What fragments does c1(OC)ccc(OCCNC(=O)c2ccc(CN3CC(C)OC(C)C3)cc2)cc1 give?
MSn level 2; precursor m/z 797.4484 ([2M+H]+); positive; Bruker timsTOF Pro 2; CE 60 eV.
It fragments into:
{"mass_to_charge": [399.229, 232.139, 162.092, 160.079, 114.091], "ab": [100, 2, 77, 5, 5]}
Ion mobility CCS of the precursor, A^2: 280.4
